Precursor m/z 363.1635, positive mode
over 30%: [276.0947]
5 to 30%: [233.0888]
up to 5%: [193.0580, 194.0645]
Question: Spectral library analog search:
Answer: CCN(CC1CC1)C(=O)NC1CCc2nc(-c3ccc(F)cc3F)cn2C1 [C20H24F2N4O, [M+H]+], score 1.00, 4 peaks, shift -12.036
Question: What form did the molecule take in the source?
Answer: [M+H]+
Question: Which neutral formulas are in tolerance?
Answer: C15H21F3N4O3 (-1.0 ppm), C18H20F2N4O2 (+2.2 ppm), C15H24ClF5N2 (+3.9 ppm), C13H21ClF2N8 (+4.5 ppm), C21H27FS2 (+6.6 ppm); 79 CHNOPSFCl formulas within 10 ppm
Question: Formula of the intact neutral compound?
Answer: C18H20F2N4O2
Question: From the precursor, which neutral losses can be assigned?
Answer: C4H9NO (morpholine) to 276.0947
Question: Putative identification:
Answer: N-[2-(2,4-difluorophenyl)-5H,6H,7H,8H-imidazo[1,2-a]pyridin-6-yl]morpholine-4-carboxamide
Question: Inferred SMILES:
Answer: O=C(NC1CCc2nc(-c3ccc(F)cc3F)cn2C1)N1CCOCC1
Question: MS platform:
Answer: Bruker timsTOF Pro 2
Question: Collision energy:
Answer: 40 eV
Question: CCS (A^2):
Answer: 188.2
